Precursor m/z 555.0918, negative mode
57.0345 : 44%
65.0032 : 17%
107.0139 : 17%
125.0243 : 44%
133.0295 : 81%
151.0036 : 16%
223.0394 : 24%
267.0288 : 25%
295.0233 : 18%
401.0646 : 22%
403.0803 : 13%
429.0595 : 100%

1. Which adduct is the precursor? [M-H]-
2. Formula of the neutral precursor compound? C30H20O11
3. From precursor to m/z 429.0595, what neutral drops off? C6H6O3
4. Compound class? Flavonoids / Biflavonoids and polyflavonoids
5. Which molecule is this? 3'-Hydroxy-Volkensiflavon
6. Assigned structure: O=C1c2c(O)cc(O)cc2OC(c2ccc(O)c(O)c2)C1c1c(O)cc(O)c2c(=O)cc(-c3ccc(O)cc3)oc12
7. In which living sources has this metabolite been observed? Garcinia nervosa
8. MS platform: Orbitrap ID-X, MSn scans merged into one pseudo-MS2
9. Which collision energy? merged NCE 20/30/40/60
